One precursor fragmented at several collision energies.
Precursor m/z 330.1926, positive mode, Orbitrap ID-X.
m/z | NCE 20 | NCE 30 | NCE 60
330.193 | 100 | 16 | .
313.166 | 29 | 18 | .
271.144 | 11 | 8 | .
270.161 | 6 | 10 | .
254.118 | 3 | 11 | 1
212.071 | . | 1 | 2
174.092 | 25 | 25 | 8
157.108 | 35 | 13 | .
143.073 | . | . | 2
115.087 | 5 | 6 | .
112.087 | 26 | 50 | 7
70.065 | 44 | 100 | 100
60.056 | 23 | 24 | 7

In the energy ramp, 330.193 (C17H24N5O2+) starts as the base peak and 70.065 (C4H8N+) ends as it.
ADDUCT	[M+H]+
FRAGMENTS	313.166 C17H21N4O2+, 271.144 C16H19N2O2+, 254.118 C16H16NO2+, 174.092 C11H12NO+, 157.108 C6H13N4O+, 112.087 C5H10N3+, 70.065 C4H8N+, 60.056 CH6N3+
FORMULA	C17H23N5O2
NAME	H-Arg-4MbetaNA
SMILES	COc1cc(NC(=O)C(N)CCCN=C(N)N)cc2ccccc12
